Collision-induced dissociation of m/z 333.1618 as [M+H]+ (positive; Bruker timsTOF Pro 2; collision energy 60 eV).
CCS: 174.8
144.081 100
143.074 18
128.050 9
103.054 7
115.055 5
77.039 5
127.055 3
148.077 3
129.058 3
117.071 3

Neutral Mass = 332.1536
Candidate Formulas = C13H25ClN6S (-1.4 ppm), C18H21FN2O3 (+2.7 ppm), C14H20N8S (+4.1 ppm), C18H24ClF3 (+8.0 ppm), C23H21FO (-9.4 ppm); 53 CHNOPSFCl formulas within 10 ppm
Formula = C18H21FN2O3
Precursor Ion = C18H22FN2O3+
Diagnostic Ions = 77.039 = phenyl
Smiles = Cn1cc(CCC(=O)N2CCC(C(F)C(=O)O)C2)c2ccccc21
